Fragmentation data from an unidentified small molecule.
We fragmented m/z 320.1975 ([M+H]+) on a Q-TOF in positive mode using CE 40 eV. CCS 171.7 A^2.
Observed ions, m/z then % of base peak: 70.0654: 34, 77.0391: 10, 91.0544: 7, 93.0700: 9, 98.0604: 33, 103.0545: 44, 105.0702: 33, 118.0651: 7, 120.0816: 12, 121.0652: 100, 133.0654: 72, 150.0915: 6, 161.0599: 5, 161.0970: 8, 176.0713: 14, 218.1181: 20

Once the [M+H]+ adduct is accounted for, M = 320.1975 - 1.0073 = 319.1902 Da.
The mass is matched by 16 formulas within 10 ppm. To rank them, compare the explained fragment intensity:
C17H25N3O3 +2.0 ppm, 100%
C10H25N9OS -0.2 ppm, 70%
C12H23F2N7O -9.4 ppm, 68%
C10H22FN9O2 +6.8 ppm, 66%
With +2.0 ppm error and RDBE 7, C17H25N3O3 fits the fragments better than the alternatives.
The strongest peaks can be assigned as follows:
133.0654 C9H9O+, loss of C8H17N3O2
121.0652 C8H9O+, loss of C9H17N3O2
105.0702 C8H9+, loss of C9H17N3O3
103.0545 C8H7+, loss of C9H19N3O3
70.0654 C4H8N+, loss of C13H18N2O3
This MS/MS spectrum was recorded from CC(C)NC(=O)NCCc1ccc(OCC(=O)NC2CC2)cc1, which has the formula C17H25N3O3.
